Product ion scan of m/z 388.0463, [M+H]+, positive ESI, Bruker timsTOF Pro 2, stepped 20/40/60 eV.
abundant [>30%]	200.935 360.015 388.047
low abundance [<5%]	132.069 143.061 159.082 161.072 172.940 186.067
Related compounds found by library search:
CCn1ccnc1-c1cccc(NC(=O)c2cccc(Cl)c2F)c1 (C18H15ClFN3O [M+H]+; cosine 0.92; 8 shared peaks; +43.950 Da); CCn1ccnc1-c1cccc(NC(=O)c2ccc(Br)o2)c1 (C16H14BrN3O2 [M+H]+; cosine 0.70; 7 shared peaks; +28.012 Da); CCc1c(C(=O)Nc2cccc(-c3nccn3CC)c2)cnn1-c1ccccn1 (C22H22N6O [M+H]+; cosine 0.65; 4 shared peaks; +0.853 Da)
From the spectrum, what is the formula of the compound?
C18H15BrFN3O
Elemental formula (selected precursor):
C18H16BrFN3O+
Structural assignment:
CCn1ccnc1-c1cccc(NC(=O)c2c(F)cccc2Br)c1
